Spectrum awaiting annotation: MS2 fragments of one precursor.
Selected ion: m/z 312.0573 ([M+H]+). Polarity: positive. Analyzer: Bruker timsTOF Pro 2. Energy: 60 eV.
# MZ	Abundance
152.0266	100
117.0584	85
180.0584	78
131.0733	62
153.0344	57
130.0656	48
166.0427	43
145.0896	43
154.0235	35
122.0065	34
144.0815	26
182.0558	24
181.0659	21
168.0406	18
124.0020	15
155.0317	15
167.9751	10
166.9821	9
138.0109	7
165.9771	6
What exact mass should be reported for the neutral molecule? 311.0495. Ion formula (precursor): C13H15ClN3O2S+. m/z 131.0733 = C9H9N+. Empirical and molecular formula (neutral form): C13H14ClN3O2S. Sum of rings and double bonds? 8. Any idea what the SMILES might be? O=S(=O)(c1c[nH]cn1)N1CCCCc2cc(Cl)ccc21.
